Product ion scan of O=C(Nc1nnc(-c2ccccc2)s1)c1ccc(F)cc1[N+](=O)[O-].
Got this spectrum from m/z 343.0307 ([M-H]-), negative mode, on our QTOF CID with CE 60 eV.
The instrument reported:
+ <5%: 107.0183	113.0148	133.0212	134.0285	179.9922 | ++ 5-30%: 82.0221	114.0224	140.0161	208.0164 | +++ >30%: 110.0174
CCS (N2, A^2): 176.9
